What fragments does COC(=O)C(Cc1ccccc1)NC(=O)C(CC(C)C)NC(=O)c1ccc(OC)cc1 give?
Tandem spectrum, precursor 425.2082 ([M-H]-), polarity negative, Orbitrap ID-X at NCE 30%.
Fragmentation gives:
MAJOR, 30-100%: m/z 150.0548 [C8H8NO2-]
MODERATE, 5-30%: m/z 41.9979 [CNO-]	116.0496 [C8H6N-]	174.0547 [C10H8NO2-]	218.1169 [C13H16NO2-]	242.1168 [C15H16NO2-]	263.1381 [C14H19N2O3-]	349.1899 [C22H25N2O2-]
MINOR, 0-5%: m/z 52.0186 [C3H2N-]	91.0545 [C7H7-]	149.0596 [C9H9O2-]	198.1272 [C14H16N-]
